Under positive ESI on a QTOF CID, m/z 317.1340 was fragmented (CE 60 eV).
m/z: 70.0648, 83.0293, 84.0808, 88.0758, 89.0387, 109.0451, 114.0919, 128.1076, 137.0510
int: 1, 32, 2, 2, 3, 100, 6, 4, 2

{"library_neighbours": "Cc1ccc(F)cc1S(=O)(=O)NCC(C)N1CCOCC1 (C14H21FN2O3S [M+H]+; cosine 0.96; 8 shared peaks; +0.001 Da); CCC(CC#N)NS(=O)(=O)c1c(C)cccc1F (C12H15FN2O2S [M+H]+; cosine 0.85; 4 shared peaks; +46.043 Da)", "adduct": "[M+H]+", "candidate_formulas": "C14H21FN2O3S (+3.3 ppm), C12H23F3N2S2 (+3.9 ppm), C12H25ClO7 (-6.8 ppm); 51 CHNOPSFCl formulas within 10 ppm", "formula": "C14H21FN2O3S", "diagnostic_ions": "109.0451 = fluorobenzyl", "smiles": "Cc1ccc(S(=O)(=O)NCC(C)N2CCOCC2)cc1F"}
